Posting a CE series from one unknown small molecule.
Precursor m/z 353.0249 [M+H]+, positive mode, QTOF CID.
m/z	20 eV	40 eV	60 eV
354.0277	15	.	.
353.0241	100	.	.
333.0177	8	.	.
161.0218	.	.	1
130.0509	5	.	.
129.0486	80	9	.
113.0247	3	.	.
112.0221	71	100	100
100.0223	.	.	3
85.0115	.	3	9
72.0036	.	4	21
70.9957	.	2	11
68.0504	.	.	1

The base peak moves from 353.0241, C12H12F3N2O3S2+, at the lowest energy to 112.0221, C5H6NS+, at the highest.
Top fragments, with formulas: 129.0486 C5H9N2S+; 112.0221 C5H6NS+. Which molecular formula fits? C12H11F3N2O3S2. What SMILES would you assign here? c1cc(C(F)(F)F)cc(S(=O)(=O)NCc2nc(C)cs2)c1O.
